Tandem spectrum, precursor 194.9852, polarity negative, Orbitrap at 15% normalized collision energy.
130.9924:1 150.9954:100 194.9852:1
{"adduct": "[M-H]-", "candidate_formulas": "C7H7ClF2S (-0.1 ppm), C8H5O4P (-0.4 ppm), C9H5ClO3 (-1.3 ppm), C4H6Cl2N4O (+3.1 ppm); 5 CHNOPSFCl formulas within 5 ppm", "formula": "C9H5ClO3", "fragments": "150.9954 C8H4ClO-", "smiles": "O=C(O)c1c(Cl)oc2ccccc12"}
